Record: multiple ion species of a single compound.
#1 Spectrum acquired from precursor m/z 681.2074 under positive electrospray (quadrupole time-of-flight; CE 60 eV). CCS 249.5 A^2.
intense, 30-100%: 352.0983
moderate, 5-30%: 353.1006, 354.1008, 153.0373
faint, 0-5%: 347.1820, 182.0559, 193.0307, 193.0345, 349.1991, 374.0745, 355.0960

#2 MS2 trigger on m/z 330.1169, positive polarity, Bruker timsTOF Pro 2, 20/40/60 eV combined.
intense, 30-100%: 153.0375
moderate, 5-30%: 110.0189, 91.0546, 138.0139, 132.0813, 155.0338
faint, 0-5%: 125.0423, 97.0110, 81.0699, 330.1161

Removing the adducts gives 329.1091 from 681.2074 as [2M+Na]+, 329.1096 from 330.1169 as [M+H]+.
1. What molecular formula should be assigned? C18H19NO3S
2. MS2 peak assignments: from the [M+H]+ precursor, 153.0375 C8H9OS+; 138.0139 C7H6OS+; 132.0813 C9H10N+; 110.0189 C6H6S+; 91.0546 C7H7+
3. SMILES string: CCc1sc(C(=O)N2CCC(C(=O)O)c3ccccc32)cc1C
